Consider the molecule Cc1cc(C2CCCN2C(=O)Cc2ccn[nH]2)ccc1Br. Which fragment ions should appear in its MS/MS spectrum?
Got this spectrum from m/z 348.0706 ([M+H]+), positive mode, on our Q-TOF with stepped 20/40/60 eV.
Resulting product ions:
**large [> 30 %]** 81.0456 [C4H5N2+], 129.0706 [C10H9+], 143.0861 [C11H11+], 144.0938 [C11H12+], 240.0388 [C11H15BrN+], 348.0713 [C16H19BrN3O+]
**medium [5–30 %]** 128.0629 [C10H8+], 223.0125 [C11H12Br+]
